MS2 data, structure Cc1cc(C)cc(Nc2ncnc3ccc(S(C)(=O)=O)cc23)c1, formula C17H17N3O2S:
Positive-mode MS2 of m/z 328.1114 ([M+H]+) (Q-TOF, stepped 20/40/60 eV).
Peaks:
>30%: 249.127; 328.113 | 5-30%: 221.108; 233.099; 234.103; 248.119 | <5%: 207.091; 222.115
Collision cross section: 173.5
